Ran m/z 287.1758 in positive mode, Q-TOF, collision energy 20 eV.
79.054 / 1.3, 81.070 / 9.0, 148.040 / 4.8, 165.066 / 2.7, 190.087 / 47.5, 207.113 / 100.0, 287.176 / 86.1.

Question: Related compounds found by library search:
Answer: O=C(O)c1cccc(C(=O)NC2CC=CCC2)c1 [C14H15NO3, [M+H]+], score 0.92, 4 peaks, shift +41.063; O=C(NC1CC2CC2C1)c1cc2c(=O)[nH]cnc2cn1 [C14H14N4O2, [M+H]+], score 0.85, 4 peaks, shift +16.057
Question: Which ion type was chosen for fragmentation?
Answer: [M+H]+
Question: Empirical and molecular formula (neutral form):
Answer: C17H22N2O2
Question: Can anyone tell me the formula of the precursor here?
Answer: C17H23N2O2+
Question: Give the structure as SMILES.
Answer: CCCNC(=O)c1cccc(C(=O)NC2CC=CCC2)c1
